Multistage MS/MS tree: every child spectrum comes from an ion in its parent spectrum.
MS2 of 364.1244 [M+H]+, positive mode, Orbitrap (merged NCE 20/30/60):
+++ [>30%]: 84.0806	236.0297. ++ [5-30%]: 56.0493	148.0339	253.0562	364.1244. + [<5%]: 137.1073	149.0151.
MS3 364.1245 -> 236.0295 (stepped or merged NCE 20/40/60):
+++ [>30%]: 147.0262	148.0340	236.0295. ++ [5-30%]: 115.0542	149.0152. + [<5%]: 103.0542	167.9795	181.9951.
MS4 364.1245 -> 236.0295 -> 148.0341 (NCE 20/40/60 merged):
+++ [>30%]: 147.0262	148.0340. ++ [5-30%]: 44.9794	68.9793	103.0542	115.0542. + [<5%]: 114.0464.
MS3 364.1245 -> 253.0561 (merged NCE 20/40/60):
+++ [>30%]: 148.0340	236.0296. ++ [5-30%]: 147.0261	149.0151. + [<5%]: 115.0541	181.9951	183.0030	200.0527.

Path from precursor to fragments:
C18H23ClN3OS+ -(C6H12N2O)-> C12H11ClNS+
C18H23ClN3OS+ -(C6H9NO)-> C12H14ClN2S+
{"formula": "C18H22ClN3OS", "smiles": "Cc1sc(C(C)NC(=O)C2CCCCN2)nc1-c1ccc(Cl)cc1"}
